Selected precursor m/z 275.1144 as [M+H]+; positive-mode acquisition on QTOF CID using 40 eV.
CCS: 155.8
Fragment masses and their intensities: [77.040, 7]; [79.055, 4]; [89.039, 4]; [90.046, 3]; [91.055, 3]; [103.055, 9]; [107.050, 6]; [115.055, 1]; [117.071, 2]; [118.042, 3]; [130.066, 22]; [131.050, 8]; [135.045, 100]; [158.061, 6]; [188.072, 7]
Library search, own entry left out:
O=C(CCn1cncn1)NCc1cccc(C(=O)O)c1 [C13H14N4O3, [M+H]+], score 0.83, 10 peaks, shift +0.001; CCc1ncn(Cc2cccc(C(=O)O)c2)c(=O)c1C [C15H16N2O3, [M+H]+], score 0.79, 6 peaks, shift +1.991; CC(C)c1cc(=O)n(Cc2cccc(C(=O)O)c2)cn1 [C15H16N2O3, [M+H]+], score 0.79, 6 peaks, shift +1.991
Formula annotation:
C13H14N4O3
Can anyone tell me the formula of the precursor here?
C13H15N4O3+
Top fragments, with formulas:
135.045 C8H7O2+, 131.050 C9H7O+, 130.066 C9H8N+, 103.055 C8H7+, 77.040 C6H5+
Which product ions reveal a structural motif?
91.055 = benzyl/tropylium, 77.040 = phenyl
List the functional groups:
carboxylic acid; amide; benzene ring
SMILES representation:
O=C(CCn1ccnn1)NCc1cccc(C(=O)O)c1
Compound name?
3-{[3-(1H-1,2,3-triazol-1-yl)propanamido]methyl}benzoic acid
